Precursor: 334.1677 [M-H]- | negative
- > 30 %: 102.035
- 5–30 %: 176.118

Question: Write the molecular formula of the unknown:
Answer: C19H21N5O
Question: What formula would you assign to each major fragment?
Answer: 176.118 C10H14N3-, 102.035 C7H4N-
Question: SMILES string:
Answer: C(NC(=O)c1ccc(C#N)cc1)c1ccc(N2CCN(C)CC2)nc1
Question: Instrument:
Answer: Bruker timsTOF Pro 2
Question: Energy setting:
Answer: 40 eV
Question: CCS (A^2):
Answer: 194.4
